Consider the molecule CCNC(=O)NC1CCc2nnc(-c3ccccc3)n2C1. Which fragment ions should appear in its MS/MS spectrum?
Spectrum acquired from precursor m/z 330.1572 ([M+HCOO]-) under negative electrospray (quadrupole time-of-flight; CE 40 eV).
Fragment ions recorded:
peaks = [(87.057,2,"C3H7N2O-"),(157.065,18),(158.072,13,"C9H8N3-"),(170.073,3,"C10H8N3-"),(172.088,2,"C10H10N3-"),(196.087,4,"C12H10N3-"),(213.115,100,"C12H13N4-"),(239.095,3,"C13H11N4O-")]
